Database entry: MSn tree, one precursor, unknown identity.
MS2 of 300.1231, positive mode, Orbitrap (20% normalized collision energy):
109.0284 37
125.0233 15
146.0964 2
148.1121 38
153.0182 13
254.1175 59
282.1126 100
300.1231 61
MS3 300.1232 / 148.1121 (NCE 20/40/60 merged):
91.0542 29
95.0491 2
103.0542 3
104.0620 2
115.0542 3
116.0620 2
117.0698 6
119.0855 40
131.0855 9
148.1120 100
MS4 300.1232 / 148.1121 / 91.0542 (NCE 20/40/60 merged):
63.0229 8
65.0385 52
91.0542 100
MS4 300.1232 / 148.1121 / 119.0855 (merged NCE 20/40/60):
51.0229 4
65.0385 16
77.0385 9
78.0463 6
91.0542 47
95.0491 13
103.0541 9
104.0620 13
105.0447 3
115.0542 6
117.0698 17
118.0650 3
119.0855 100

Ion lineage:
C17H18NO4+, minus C7H4O4 gives C10H14N+, minus C3H7N gives C7H7+
C17H18NO4+, minus C7H4O4 gives C10H14N+, minus CH3N gives C9H11+
ADDUCT: [M+H]+
FORMULA: C17H17NO4
SMILES: O=C(O)Cc1occc1C(=O)N1CCc2ccccc2CC1
